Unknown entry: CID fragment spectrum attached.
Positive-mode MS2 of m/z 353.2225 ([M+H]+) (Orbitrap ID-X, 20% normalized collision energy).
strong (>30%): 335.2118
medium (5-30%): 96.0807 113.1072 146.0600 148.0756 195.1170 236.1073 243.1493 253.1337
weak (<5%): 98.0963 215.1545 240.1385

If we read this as [M+H]+, the neutral should be 353.2225 - 1.0073 = 352.2152 Da.
With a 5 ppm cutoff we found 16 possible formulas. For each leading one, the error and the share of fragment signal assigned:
C13H30FN6O2P +0.1 ppm, 90%
C22H28N2O2 +0.4 ppm, 100%
C12H26F2N8O2 +1.5 ppm, 90%
C14H32N4O4S +2.3 ppm, 85%
Consensus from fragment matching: C22H28N2O2 (+0.4 ppm error, RDBE 10).
Fragments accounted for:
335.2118 C22H27N2O+, loss of water (H2O)
243.1493 C15H19N2O+, loss of C7H10O
236.1073 C16H14NO+, loss of C6H15NO
148.0756 C9H10NO+, loss of C13H19NO
146.0600 C9H8NO+, loss of C13H21NO
113.1072 C6H13N2+, loss of C16H16O2
96.0807 C6H10N+, loss of C16H19NO2
Annotated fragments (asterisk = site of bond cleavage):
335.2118 *C(C(=O)NNC1CCCCC1)(c1ccc(C)cc1)c1ccc(C)cc1
236.1073 *NC(=O)C(*)(c1ccc(C)cc1)c1ccc(C)cc1
113.1072 *NNC1CCCCC1
96.0807 *NC1CCCCC1
Result: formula C22H28N2O2, SMILES Cc1ccc(C(O)(C(=O)NNC2CCCCC2)c2ccc(C)cc2)cc1
